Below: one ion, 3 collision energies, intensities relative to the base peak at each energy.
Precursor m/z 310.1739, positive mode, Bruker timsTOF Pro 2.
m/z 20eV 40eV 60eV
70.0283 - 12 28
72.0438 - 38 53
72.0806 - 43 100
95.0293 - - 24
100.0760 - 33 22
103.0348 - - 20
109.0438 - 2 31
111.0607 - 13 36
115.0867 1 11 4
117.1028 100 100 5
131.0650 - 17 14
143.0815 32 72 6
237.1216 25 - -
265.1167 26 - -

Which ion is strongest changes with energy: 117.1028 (C5H13N2O+) at the low end, 72.0806 (C4H10N+) at the high end.
Note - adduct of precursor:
[M+H]+
Which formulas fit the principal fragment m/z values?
265.1167 C11H16F3N2O2+, 237.1216 C10H16F3N2O+, 143.0815 C6H11N2O2+, 131.0650 C7H9F2+, 117.1028 C5H13N2O+, 115.0867 C5H11N2O+, 111.0607 C7H8F+, 100.0760 C5H10NO+
What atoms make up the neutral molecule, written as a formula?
C13H22F3N3O2
Give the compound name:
(2S)-2-{[(1-cyclopentyl-2,2,2-trifluoroethyl)carbamoyl]amino}-N,N-dimethylpropanamide
Structure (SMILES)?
CC(NC(=O)NC(C1CCCC1)C(F)(F)F)C(=O)N(C)C
